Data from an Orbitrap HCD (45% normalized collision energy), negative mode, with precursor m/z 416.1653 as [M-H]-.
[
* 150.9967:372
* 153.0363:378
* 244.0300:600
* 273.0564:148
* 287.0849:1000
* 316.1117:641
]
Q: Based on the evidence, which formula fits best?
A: C21H27N3O4S
Q: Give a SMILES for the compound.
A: CC(C)Oc1ccc(C(=O)Nc2nc3c(s2)CN(C(=O)OC(C)(C)C)CC3)cc1
Q: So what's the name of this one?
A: autogramin-2
